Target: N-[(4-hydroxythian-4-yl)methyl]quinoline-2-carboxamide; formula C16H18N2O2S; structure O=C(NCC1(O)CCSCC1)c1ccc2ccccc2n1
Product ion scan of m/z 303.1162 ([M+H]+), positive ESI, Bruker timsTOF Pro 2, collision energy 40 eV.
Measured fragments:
>30% | 79.054 113.042 128.050
5-30% | 77.039 85.011
<5% | 156.045 221.107
